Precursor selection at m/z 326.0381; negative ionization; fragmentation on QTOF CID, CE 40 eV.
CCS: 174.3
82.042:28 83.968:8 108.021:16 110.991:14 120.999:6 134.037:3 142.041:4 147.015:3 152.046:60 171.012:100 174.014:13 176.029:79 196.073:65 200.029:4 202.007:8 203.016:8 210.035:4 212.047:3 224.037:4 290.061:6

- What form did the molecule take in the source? [M-H]-
- What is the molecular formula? C13H14ClN3O3S
- Deduce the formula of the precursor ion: C13H13ClN3O3S-
- Does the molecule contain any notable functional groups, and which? amide, thiophene, pyrazole, aryl chloride
- Compound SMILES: O=C(Nc1ccnn1Cc1ccc(Cl)s1)C1COCCO1
